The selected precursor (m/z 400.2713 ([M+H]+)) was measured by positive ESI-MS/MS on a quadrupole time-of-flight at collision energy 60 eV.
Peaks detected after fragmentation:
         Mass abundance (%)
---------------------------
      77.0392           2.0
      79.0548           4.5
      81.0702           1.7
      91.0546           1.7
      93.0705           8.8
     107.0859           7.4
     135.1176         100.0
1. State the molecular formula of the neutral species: C22H33N5O2
2. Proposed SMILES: Cc1cc(NC(=O)CN2CCN(C(=O)C34CC5CC(CC(C5)C3)C4)CC2)n(C)n1
